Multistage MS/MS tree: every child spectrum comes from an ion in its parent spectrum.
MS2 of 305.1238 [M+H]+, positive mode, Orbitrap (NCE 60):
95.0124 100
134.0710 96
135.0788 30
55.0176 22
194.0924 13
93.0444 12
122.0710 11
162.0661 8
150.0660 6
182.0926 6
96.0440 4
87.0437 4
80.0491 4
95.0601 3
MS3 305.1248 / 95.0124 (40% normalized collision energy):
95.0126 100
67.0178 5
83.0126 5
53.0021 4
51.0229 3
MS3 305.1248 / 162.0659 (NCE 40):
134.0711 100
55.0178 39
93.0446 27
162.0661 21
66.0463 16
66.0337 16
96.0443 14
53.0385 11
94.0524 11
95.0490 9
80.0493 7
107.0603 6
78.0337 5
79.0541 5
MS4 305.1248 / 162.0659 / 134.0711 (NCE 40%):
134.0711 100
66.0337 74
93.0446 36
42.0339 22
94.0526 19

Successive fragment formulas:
C14H17N4O4+, minus C9H14N4O2 gives C5H3O2+
C14H17N4O4+, minus C6H9NO3 gives C8H8N3O+, minus CO gives C7H8N3+
Formula: C14H16N4O4
Smiles: COC(=O)C1CCc2nnc(CNC(=O)c3ccco3)n2C1
